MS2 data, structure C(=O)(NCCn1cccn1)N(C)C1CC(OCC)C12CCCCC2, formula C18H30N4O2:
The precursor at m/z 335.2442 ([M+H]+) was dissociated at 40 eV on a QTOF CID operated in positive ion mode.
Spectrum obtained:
ion 138.067: 100, ion 121.102: 28, ion 93.070: 24, ion 95.061: 23, ion 152.144: 18, ion 79.055: 16, ion 95.086: 7, ion 81.071: 6, ion 101.072: 6, ion 198.186: 5, ion 116.071: 4, ion 167.143: 4
Ion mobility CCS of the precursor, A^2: 181.3
